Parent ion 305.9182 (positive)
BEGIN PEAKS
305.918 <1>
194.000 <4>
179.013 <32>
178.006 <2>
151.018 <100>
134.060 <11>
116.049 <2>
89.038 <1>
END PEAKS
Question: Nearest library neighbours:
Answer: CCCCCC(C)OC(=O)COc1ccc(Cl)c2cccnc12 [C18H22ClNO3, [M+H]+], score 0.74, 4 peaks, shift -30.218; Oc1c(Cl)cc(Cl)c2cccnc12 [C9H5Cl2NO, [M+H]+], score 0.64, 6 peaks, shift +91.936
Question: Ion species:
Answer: [M+H]+
Question: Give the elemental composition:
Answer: C9H5ClINO
Question: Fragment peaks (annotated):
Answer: 179.013 C9H6ClNO+, 151.018 C8H6ClN+
Question: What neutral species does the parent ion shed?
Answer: I (an iodine radical) to 179.013
Question: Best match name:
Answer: clioquinol
Question: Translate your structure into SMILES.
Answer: Oc1c(I)cc(Cl)c2cccnc12
Question: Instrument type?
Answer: Orbitrap ID-X
Question: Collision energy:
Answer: NCE 60
